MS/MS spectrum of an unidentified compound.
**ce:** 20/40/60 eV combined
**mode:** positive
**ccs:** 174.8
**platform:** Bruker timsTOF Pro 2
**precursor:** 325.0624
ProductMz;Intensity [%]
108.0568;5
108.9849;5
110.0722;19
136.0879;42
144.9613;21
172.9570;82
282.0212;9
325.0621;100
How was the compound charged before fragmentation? [M+H]+
Neutral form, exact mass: 324.0545
Interpret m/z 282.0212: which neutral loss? C2H5N
Molecular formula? C14H14Cl2N4O
Double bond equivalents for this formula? 9
What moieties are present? amide; benzene ring; aryl chloride
Annotated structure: CC(NC(=O)c1ccc(Cl)cc1Cl)c1nnc2n1CCC2
